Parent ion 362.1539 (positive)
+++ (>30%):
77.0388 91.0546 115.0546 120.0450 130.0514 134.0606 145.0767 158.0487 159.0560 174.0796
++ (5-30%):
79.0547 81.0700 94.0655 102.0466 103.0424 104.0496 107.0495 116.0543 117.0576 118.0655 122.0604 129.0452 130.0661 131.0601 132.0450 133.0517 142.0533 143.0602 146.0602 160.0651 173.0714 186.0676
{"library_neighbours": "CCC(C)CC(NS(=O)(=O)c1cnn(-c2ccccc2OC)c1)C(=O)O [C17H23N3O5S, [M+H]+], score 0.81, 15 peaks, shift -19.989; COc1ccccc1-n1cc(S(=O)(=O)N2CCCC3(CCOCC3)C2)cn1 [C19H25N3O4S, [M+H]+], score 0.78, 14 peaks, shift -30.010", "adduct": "[M+H]+", "formula": "C18H23N3O3S", "fragments": "174.0796 C10H10N2O+; 173.0714 C10H9N2O+; 159.0560 C9H7N2O+; 158.0487 C9H6N2O+; 145.0767 C9H9N2+; 131.0601 C8H7N2+; 91.0546 C7H7+; 77.0388 C6H5+", "smiles": "COc1ccccc1-n1cc(S(=O)(=O)N2CC3(CCCCC3)C2)cn1", "instrument": "Bruker timsTOF Pro 2", "collision_energy": "60 eV", "ccs": "193.3"}
